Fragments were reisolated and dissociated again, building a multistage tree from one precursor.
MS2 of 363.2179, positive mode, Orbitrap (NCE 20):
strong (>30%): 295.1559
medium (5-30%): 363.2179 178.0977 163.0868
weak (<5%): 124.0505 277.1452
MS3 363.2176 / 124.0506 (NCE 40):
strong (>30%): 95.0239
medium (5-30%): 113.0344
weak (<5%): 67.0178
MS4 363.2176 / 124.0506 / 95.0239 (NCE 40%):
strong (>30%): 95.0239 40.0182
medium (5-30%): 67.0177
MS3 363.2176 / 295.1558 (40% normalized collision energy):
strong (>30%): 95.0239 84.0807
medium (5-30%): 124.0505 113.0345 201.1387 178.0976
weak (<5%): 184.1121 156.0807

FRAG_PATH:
C22H27N4O+, minus C17H21N gives C5H6N3O+, minus CH3N gives C4H3N2O+
C22H27N4O+, minus C5H8 gives C17H19N4O+
{"adduct": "[M+H]+", "formula": "C22H26N4O", "smiles": "O=C(c1ccnn1C1CCCC1)N1CCC(c2c[nH]c3ccccc23)CC1"}
